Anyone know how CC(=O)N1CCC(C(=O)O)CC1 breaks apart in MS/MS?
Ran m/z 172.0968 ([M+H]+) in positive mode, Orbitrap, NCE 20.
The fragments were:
high [30-100%]	112.075; 130.086; 172.097
mid [5-30%]	84.080; 126.091; 154.086
